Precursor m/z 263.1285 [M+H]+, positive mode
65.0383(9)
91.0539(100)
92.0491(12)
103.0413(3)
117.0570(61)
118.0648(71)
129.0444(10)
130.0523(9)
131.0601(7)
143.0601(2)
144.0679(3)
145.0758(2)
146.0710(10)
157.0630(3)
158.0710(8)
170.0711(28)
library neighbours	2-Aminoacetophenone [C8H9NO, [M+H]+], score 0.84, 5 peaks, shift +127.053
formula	C16H14N4
precursor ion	C16H15N4+
smiles	c1cncc(C2CC2Nc2ncnc3ccccc23)c1
instrument	Orbitrap ID-X
collision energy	NCE 60%
